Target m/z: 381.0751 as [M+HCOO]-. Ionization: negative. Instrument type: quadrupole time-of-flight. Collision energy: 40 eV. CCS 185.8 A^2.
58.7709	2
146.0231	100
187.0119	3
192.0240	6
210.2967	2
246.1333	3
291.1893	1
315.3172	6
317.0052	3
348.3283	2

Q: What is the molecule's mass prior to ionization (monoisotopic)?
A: 336.0755
Q: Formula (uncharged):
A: C13H15F3N2O3S
Q: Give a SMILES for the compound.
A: CC1CN(C(=O)c2ccncc2C(F)(F)F)CCS(=O)(=O)C1
Q: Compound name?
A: 6-methyl-4-[3-(trifluoromethyl)pyridine-4-carbonyl]-1lambda6,4-thiazepane-1,1-dione
